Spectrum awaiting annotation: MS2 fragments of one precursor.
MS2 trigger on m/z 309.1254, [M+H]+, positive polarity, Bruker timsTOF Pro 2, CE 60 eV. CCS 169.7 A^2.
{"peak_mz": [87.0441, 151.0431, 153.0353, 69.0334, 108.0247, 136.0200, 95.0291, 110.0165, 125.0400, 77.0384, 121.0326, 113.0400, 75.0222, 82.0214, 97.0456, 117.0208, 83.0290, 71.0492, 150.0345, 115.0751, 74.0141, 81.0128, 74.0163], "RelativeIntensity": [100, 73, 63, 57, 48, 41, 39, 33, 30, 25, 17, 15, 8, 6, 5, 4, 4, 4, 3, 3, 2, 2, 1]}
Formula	C15H17FN2O4
Rdbe	8
Groups	methoxy, benzene ring, aryl fluoride
Smiles	CCOC1(c2nnc(-c3cccc(OC)c3F)o2)CCOC1
